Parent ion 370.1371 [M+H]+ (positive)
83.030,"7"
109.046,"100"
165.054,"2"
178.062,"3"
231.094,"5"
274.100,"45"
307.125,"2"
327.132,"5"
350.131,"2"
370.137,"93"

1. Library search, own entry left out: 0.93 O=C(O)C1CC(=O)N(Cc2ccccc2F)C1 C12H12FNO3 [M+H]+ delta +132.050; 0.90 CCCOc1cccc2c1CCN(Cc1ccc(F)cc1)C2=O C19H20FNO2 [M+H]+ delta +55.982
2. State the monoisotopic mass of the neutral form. 369.1289
3. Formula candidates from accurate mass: C8H20F4N7O3P (-0.8 ppm), C20H17F2N3O2 (+2.5 ppm), C14H25ClF5NS (-4.9 ppm), C15H26ClFNO4P (+7.1 ppm); 96 CHNOPSFCl formulas within 10 ppm
4. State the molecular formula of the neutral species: C20H17F2N3O2
5. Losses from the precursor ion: CHNO (isocyanic acid) to 327.132
6. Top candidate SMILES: CN1C(=O)NC(c2ccc(F)cc2)C2=C1CN(Cc1ccc(F)cc1)C2=O
7. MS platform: Bruker timsTOF Pro 2
8. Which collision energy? stepped 20/40/60 eV
9. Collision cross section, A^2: 185.3
